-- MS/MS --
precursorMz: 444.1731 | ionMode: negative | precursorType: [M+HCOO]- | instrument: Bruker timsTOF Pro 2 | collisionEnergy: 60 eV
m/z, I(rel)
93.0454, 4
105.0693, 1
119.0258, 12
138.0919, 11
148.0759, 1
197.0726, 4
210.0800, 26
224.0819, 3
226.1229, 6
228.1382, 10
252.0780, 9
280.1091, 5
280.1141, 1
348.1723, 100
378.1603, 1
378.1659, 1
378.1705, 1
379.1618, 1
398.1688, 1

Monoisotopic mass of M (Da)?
399.1758
Write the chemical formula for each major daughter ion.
348.1723 C21H22N3O2-, 210.0800 C13H10N2O-, 138.0919 C8H12NO-
Product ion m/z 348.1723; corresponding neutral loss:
C2H2F2O2
Give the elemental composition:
C22H23F2N3O2
Functional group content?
amide; benzene ring; pyridine
SMILES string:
O=C(Nc1ccncc1)c1ccc(CNC(=O)C2CCCC3(C2)CC3(F)F)cc1
